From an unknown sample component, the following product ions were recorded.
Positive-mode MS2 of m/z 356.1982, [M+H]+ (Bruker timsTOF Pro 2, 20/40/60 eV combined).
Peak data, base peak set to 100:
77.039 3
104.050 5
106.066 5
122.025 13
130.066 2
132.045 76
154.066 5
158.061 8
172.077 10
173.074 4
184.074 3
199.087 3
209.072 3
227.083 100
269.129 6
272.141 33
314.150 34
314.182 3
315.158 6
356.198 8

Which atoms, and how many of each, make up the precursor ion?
C20H26N3O3+
Which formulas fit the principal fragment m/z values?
314.150 C17H20N3O3+; 227.083 C13H11N2O2+; 132.045 C8H6NO+
What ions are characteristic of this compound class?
77.039 = phenyl
Neutral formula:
C20H25N3O3
functional_groups:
amide, benzene ring, pyridine
Structural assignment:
CCN(Cc1cccc(NC(=O)c2ccc(OC(C)C)nc2)c1)C(C)=O
What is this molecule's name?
N-{3-[(N-ethylacetamido)methyl]phenyl}-6-(propan-2-yloxy)pyridine-3-carboxamide
